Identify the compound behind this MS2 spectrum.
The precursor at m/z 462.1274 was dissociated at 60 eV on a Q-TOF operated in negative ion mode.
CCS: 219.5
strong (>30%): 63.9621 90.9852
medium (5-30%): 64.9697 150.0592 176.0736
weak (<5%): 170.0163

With [M+HCOO]- as the ion type, we get M = 462.1274 - 44.9982 = 417.1292.
Mass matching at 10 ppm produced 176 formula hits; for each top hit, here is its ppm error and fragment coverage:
C19H23N5O2S2 -0.3 ppm, 100%
C18H25ClFN3O3S +0.7 ppm, 100%
C17H17F2N9S -0.9 ppm, 100%
C27H19N3S -1.8 ppm, 100%
Coverage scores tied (C18H25ClFN3O3S, C27H19N3S); formula set to C18H25ClFN3O3S (+0.7 ppm, RDBE 7).
Main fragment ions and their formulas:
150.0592 C5H12NO2S-, loss of C14H14ClFN2O3
90.9852 C2H3O2S-, loss of C17H23ClFN3O3
64.9697 HO2S-, loss of C19H25ClFN3O3
63.9621 O2S-, loss of C19H26ClFN3O3
Fragment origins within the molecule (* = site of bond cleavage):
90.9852 *CCS(*)(=O)=O
This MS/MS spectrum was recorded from CC1(C)CCN(C(=O)NC2CCN(c3ccc(Cl)c(F)c3)C2)CCS1(=O)=O, which has the formula C18H25ClFN3O3S.
